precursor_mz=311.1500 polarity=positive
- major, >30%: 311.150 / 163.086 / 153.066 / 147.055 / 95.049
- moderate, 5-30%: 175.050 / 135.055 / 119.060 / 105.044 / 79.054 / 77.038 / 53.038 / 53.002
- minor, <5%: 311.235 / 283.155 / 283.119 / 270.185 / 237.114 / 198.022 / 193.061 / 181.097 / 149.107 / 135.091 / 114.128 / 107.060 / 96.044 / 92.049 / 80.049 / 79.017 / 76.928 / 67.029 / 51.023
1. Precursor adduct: [M+H]+
2. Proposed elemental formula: C17H18N4O2
3. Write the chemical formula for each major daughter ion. 175.050 C9H7N2O2+; 163.086 C9H11N2O+; 147.055 C8H7N2O+; 135.055 C7H7N2O+; 119.060 C7H7N2+; 105.044 C6H5N2+; 79.054 C6H7+; 77.038 C6H5+
4. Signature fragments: 77.038 = phenyl
5. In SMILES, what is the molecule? CCn1nc(C2CC2)cc1C(=O)N1CC(=O)Nc2ccccc21
6. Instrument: Orbitrap ID-X
7. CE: stepped or merged NCE 20/30/45/60
